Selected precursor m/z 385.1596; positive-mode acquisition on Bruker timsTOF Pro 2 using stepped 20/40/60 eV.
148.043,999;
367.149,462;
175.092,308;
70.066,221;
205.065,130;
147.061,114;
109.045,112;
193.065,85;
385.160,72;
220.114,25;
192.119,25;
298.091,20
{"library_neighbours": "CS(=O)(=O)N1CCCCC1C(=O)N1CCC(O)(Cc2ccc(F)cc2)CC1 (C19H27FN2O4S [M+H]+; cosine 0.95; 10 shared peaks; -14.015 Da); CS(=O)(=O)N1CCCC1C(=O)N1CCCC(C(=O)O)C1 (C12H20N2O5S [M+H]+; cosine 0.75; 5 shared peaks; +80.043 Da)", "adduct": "[M+H]+", "formula": "C18H25FN2O4S", "precursor_ion": "C18H26FN2O4S+", "smiles": "c1c(F)cccc1CC1(O)CCN(C(=O)C2CCCN2S(C)(=O)=O)CC1"}
